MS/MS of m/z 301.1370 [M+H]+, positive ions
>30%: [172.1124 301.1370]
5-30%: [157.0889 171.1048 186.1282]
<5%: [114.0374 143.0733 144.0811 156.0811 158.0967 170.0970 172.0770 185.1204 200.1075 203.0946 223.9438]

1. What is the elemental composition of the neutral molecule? C17H20N2OS
2. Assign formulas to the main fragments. 172.1124 C12H14N+, 171.1048 C12H13N+, 157.0889 C11H11N+
3. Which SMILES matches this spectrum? CCc1ccc2nc(C)cc(C(=O)N3CCSCC3)c2c1
4. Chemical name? 6-ETHYL-2-METHYL-4-(THIOMORPHOLINE-4-CARBONYL)QUINOLINE
5. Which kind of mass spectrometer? Orbitrap ID-X
6. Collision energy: NCE 20/45/60 merged
